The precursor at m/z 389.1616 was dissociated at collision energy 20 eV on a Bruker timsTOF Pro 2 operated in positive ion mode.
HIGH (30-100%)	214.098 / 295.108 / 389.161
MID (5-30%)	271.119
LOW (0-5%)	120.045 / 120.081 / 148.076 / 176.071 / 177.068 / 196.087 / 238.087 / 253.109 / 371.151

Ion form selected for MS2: [M+H]+
What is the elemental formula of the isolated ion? C22H21N4O3+
Neutral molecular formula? C22H20N4O3
Proposed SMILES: c1c(NC(=O)CNC(=O)Cc2ccccc2)cccc1C(=O)Nc1ccccn1
